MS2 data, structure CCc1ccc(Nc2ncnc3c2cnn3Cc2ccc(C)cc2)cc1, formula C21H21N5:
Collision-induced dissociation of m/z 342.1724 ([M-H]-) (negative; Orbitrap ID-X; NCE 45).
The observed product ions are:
m/z 64.0061 (3)  90.0090 (5)  169.0764 (7)  222.0775 (3)  236.0932 (100)  237.1013 (5)  327.1479 (3)  342.1720 (17)
